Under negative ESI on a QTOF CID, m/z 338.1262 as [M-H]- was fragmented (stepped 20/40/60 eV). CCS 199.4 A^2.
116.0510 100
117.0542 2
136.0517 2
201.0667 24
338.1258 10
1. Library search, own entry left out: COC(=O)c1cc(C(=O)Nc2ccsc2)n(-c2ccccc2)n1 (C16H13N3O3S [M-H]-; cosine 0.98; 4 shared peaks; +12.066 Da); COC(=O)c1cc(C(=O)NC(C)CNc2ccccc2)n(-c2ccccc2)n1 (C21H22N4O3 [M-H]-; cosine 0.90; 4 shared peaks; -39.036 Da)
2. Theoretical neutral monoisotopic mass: 339.1331
3. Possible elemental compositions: C17H17N5O3 (+1.0 ppm), C13H22FNO8 (+1.6 ppm), C11H23Cl2N7O (-1.9 ppm), C13H21F3N3O2P (+3.3 ppm), C15H22N3O4P (-3.9 ppm); 49 CHNOPSFCl formulas within 10 ppm
4. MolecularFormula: C17H17N5O3
5. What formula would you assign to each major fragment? 201.0667 C11H9N2O2-
6. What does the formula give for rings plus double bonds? 12
7. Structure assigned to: methyl 5-[(1-ethyl-1H-pyrazol-4-yl)carbamoyl]-1-phenyl-1H-pyrazole-3-carboxylate
8. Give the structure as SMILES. CCn1cc(NC(=O)c2cc(C(=O)OC)nn2-c2ccccc2)cn1
